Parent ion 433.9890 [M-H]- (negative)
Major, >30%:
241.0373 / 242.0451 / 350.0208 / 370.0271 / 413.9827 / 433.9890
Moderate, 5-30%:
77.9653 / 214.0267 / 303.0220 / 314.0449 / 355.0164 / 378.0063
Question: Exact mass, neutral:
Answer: 434.9980
Question: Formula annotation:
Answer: C19H11ClFNO6S
Question: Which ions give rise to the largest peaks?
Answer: 413.9827 C19H9ClNO6S-; 378.0063 C19H8NO6S-; 77.9653 NO2S-
Question: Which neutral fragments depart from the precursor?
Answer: FH (hydrogen fluoride) to 413.9827
Question: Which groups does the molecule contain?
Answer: phenol; aniline nitrogen; sulfonamide; benzene ring; aryl fluoride; aryl chloride
Question: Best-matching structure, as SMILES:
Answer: c1(O)cccc2oc3cc(NS(=O)(=O)c4cccc(Cl)c4F)cc(O)c3c(=O)c12
Question: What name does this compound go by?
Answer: PGAM1-IN-1
Question: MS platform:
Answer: Orbitrap ID-X
Question: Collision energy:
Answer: 45% (normalized)
